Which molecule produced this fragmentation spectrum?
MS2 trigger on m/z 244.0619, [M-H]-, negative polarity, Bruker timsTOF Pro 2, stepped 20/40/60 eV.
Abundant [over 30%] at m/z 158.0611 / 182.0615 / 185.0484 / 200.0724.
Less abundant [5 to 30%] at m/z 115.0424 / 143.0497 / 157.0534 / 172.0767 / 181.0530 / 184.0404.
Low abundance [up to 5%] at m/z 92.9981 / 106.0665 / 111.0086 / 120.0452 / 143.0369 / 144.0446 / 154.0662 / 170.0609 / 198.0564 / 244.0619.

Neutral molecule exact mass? 245.0688
Which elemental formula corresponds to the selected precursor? C13H10NO4-
Which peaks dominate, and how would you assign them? 200.0724 C12H10NO2-; 185.0484 C11H7NO2-; 182.0615 C12H8NO-; 158.0611 C10H8NO-; 157.0534 C10H7NO-
Any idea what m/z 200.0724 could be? C12H10NO2-
Which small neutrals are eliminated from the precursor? CO2 (carbon dioxide) to 200.0724
Empirical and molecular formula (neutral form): C13H11NO4
Equivalents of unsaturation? 9
Which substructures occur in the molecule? carboxylic acid; amide; benzene ring; furan
Elucidated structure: CN(C(=O)c1ccco1)c1ccccc1C(=O)O
